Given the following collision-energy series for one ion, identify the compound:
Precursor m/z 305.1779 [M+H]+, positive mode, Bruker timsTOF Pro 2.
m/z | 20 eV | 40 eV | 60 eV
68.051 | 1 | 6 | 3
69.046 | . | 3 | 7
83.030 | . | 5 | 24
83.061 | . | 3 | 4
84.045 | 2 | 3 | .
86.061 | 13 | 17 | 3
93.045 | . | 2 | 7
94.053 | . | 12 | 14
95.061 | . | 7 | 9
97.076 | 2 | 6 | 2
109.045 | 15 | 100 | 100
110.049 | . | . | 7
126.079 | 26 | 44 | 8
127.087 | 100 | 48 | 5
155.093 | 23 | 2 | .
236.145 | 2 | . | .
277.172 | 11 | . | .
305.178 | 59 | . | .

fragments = 155.093 C6H11N4O+; 109.045 C7H6F+; 94.053 C5H6N2+; 86.061 C4H8NO+
formula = C16H21FN4O
smiles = CC(CCc1ccccc1F)NC1COCC1n1ccnn1
name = (3R,4S)-N-[4-(2-fluorophenyl)butan-2-yl]-4-(1H-1,2,3-triazol-1-yl)oxolan-3-amine
